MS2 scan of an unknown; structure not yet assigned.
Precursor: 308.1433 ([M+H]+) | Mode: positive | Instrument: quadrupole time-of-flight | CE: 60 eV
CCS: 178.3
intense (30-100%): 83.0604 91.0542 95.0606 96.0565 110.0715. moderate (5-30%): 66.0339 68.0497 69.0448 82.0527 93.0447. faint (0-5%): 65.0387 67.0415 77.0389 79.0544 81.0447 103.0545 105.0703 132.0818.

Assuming [M+H]+, what neutral mass results? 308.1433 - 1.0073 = 307.1360 Da.
Candidates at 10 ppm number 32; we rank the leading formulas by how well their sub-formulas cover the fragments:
C13H15F2N7 +1.1 ppm, 100%
C15H21N3O2S +1.9 ppm, 100%
C10H16F3N7O -2.7 ppm, 100%
C12H19F2N3O4 +5.4 ppm, 100%
No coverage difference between C15H21N3O2S and C13H15F2N7 was observed; formula = C15H21N3O2S (+1.9 ppm, RDBE 7).
Working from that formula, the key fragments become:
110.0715 C5H8N3+, loss of C10H14O2S
96.0565 C4H6N3+, loss of C11H16O2S
95.0606 C5H7N2+, loss of C10H15NO2S
93.0447 C5H5N2+, loss of C10H17NO2S
83.0604 C4H7N2+, loss of C11H15NO2S
69.0448 C3H5N2+, loss of C12H17NO2S
66.0339 C4H4N+, loss of C11H18N2O2S
In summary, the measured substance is c1cccc(S(=O)(=O)NCc2cnn(C)c2)c1C(C)(C)C, of composition C15H21N3O2S.
